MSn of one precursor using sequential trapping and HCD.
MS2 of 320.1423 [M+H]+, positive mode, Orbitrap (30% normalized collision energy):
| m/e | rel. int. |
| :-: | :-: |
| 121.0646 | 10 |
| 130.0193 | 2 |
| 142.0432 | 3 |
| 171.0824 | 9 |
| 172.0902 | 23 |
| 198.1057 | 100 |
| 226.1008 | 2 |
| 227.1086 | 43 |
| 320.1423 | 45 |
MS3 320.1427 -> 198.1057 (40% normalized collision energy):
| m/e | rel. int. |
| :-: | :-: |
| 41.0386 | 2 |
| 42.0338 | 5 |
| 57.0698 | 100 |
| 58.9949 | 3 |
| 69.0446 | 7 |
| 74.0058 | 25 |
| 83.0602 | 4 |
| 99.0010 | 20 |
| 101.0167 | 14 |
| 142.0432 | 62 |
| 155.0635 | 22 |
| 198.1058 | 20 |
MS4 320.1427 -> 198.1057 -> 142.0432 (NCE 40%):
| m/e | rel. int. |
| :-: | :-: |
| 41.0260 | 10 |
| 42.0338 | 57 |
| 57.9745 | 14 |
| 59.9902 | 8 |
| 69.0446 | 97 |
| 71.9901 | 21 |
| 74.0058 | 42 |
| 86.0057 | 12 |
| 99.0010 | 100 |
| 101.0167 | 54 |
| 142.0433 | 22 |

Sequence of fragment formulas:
C16H22N3O2S+ -(C7H6O2)-> C9H16N3S+ -(C4H8)-> C5H8N3S+
Question: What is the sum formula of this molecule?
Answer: C16H21N3O2S
Question: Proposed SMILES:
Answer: CC(Oc1ccccc1)C(=O)Nc1nnc(CC(C)(C)C)s1
